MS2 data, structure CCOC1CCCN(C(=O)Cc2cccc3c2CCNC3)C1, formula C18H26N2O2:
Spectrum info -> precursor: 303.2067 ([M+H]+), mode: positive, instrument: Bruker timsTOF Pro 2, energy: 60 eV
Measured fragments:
**Strong (above 30% of base peak)** 117.070 [C9H9+],115.055 [C9H7+],128.062 [C10H8+],129.070 [C10H9+],84.081 [C5H10N+],91.055 [C7H7+],127.055 [C10H7+]
**Medium (5-30%)** 131.073 [C9H9N+]
